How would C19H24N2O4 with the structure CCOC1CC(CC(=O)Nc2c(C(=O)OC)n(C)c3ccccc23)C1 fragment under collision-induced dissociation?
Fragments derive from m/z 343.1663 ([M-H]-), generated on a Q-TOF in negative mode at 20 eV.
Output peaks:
   Product m/z      Abundance            ion
============================================
       110.061             43        C6H8NO-
       143.060             25        C9H7N2-
       203.082             41    C11H11N2O2-
       221.109            370      C15H13N2-
       223.087             35     C14H11N2O-
       239.079             27
       253.134            240     C16H17N2O-
       267.152            272     C17H19N2O-
       311.139            543    C18H19N2O3-
       343.166            999    C19H23N2O4-
CCS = 188.5
